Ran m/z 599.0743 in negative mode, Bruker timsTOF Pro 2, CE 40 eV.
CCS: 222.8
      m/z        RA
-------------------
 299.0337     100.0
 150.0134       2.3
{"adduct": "[2M-H]-", "formula": "C10H7F3N6S", "rdbe": "9", "smiles": "FC(F)(F)c1n[nH]c(CNc2ncnc3sccc23)n1"}
